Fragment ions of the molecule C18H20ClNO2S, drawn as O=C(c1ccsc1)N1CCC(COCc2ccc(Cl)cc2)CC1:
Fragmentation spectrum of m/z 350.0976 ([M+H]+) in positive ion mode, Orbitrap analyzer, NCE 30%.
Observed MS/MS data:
TALL: m/z 110.9895 [C5H3OS+]; 125.0148 [C7H6Cl+]
MEDIUM: m/z 234.9981
SHORT: m/z 142.0860 [C7H12NO2+]; 199.0211; 350.0979 [C18H21ClNO2S+]
